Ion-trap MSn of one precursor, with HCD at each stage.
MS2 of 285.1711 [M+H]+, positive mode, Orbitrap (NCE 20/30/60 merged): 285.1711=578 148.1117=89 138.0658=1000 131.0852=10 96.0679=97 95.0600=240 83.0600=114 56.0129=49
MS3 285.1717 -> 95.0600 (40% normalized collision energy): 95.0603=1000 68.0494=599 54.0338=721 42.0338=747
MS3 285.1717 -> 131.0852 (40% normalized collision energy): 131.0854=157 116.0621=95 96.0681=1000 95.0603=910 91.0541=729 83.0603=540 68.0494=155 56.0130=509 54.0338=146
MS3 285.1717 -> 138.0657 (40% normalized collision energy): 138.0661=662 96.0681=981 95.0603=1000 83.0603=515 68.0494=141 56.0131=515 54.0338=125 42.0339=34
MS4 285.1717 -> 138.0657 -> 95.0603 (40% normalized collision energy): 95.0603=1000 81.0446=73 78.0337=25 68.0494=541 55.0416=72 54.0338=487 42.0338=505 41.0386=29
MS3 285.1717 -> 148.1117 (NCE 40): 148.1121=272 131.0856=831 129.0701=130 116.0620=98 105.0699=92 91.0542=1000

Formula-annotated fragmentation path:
C16H21N4O+ -(C11H14N2O)-> C5H7N2+
C16H21N4O+ -(C6H10N4O)-> C10H11+
C16H21N4O+ -(C10H13N)-> C6H8N3O+ -(CHNO)-> C5H7N2+
C16H21N4O+ -(C6H7N3O)-> C10H14N+
Q: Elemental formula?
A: C16H20N4O
Q: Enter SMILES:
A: Cn1cncc1CNC(=O)N1CCC(c2ccccc2)C1
Q: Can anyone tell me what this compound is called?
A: N-[(1-methyl-1H-imidazol-5-yl)methyl]-3-phenylpyrrolidine-1-carboxamide
